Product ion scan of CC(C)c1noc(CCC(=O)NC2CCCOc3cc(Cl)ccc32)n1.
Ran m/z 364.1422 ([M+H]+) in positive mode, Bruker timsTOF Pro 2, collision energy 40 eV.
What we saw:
- 117.071=0.062 C9H9+
- 131.050=0.030 C9H7O+
- 141.011=0.078 C7H6ClO+
- 145.066=0.203 C10H9O+
- 146.073=0.577
- 153.047=0.100 C9H10Cl+
- 181.042=1.000 C10H10ClO+
